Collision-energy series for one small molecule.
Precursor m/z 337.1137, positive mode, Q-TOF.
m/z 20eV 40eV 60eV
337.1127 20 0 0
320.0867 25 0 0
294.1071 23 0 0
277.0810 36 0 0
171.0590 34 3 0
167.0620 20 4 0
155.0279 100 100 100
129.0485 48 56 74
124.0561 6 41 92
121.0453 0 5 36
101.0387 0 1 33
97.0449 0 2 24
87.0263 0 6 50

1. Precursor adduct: [M+H]+
2. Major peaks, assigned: 320.0867 C15H15FN3O2S+, 294.1071 C14H17FN3OS+, 277.0810 C14H14FN2OS+, 171.0590 C7H11N2OS+, 167.0620 C8H8FN2O+, 155.0279 C6H7N2OS+, 129.0485 C5H9N2S+, 124.0561 C7H7FN+
3. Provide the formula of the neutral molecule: C15H17FN4O2S
4. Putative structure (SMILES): Cc1nc(NC(=O)CC(NC(N)=O)c2ccccc2F)sc1C
5. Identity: 3-(carbamoylamino)-N-(4,5-dimethyl-1,3-thiazol-2-yl)-3-(2-fluorophenyl)propanamide
